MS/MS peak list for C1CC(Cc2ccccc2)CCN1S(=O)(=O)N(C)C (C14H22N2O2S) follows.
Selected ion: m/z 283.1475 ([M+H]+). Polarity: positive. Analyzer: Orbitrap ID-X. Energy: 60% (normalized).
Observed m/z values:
strong (>30%): 44.0493 [C2H6N+] 56.0492 [C3H6N+] 69.0569 [C4H7N+] 82.0648 [C5H8N+] 83.0726 [C5H9N+] 91.0538 [C7H7+] 117.0695 [C9H9+]
medium (5-30%): 68.0491 [C4H6N+] 70.0648 [C4H8N+] 105.0695 [C8H9+] 129.0695 [C10H9+] 132.0804
